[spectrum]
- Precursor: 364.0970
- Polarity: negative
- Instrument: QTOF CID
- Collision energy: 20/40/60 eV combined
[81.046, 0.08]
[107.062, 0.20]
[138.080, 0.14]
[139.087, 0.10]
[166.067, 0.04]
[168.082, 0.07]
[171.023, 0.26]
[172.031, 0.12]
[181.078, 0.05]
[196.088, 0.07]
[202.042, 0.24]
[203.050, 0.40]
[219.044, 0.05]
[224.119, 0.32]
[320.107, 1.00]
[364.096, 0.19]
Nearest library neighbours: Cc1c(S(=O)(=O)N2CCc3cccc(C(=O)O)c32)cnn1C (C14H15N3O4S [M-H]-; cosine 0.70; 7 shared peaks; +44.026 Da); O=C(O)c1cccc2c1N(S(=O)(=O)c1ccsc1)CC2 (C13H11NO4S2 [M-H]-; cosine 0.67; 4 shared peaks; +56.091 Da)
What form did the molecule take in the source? [M-H]-
What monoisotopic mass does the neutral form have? 365.1045
Formula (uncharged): C16H19N3O5S
Identify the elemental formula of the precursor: C16H18N3O5S-
Annotated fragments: 320.107 C15H18N3O3S-, 203.050 C7H11N2O3S-, 171.023 C6H7N2O2S-
Double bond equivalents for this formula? 9
Identify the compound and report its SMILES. COCn1nc(C)c(S(=O)(=O)N2CCc3cccc(C(=O)O)c32)c1C
